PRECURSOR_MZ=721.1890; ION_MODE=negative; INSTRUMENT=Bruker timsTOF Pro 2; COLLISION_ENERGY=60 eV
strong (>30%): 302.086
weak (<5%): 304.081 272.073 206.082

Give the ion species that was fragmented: [2M-H]-
Which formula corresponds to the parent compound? C18H19NO5S
Putative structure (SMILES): CC1(CNC(=O)c2ccc(OCC(=O)O)cc2)OCCc2sccc21
